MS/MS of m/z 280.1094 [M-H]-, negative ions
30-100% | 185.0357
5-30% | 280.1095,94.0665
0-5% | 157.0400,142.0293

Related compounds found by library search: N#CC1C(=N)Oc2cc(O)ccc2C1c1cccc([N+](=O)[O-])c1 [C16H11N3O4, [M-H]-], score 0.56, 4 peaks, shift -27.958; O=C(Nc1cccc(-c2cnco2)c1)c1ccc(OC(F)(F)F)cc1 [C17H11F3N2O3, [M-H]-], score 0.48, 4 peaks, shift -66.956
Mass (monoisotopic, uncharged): 281.1164
Formula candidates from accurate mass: C7H17FN7O2P (+0.5 ppm), C16H15N3O2 (+0.9 ppm), C9H20FN5S2 (+8.0 ppm), C10H20ClN3O4 (+8.7 ppm); 23 CHNOPSFCl formulas within 10 ppm
Empirical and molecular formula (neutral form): C16H15N3O2
Predicted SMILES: c1cc2ccc(NC(=O)C3(C#N)CC(C)C3)cc2c(=O)[nH]1
Which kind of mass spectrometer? Bruker timsTOF Pro 2
CE: stepped 20/40/60 eV
Collision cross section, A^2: 171.3
